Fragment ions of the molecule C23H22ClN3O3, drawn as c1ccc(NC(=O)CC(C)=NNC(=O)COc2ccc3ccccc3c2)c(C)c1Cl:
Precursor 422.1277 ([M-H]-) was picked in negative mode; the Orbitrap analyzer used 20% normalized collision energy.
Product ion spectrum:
MAJOR (>30%) | 143.0494
MODERATE (5-30%) | 255.1127 [C15H15N2O2-]; 281.0917
